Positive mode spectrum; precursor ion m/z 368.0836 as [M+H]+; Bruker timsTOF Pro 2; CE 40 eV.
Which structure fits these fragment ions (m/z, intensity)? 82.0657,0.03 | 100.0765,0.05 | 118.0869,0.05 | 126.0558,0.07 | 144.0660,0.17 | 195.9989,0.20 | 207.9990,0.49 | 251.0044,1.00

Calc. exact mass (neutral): 367.0757
What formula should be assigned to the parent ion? C16H19ClN3O3S+
What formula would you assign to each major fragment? 251.0044 C11H8ClN2OS+, 207.9990 C10H7ClNS+, 195.9989 C9H7ClNS+
Assignment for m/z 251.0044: C11H8ClN2OS+
Lost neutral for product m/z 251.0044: C5H11NO2
Assigned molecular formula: C16H18ClN3O3S
Rings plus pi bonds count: 9
Substructure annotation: alcohol, urea, benzene ring, pyrrolidine, thiazole, aryl chloride
Proposed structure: O=C(NCc1cnc(-c2ccc(Cl)cc2)s1)N1CC(O)CC1CO
